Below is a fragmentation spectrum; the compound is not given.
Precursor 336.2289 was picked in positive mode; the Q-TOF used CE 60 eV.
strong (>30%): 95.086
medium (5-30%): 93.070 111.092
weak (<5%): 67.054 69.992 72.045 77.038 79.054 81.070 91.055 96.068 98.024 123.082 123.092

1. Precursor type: [M+H]+
2. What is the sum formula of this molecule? C18H29N3O3
3. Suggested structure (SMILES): COC(=O)C1CCCCCC1NC(=O)CCn1ccnc1C(C)C
